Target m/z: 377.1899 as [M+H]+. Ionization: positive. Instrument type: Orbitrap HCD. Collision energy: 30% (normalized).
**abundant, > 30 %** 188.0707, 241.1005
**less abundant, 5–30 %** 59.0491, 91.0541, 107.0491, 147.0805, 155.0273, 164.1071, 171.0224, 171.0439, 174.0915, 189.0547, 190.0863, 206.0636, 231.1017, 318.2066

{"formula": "C20H28N2O3S", "fragments": "241.1005 C11H17N2O2S+, 231.1017 C14H15O3+, 171.0224 C6H7N2O2S+, 147.0805 C10H11O+, 59.0491 C3H7O+", "smiles": "CCCCCOC(=O)C1=C(C)NC(=S)NC1c1ccccc1OCCC", "name": "pentyl 6-methyl-4-[2-(propyloxy)phenyl]-2-thioxo-1,2,3,4-tetrahydropyrimidine-5-carboxylate"}
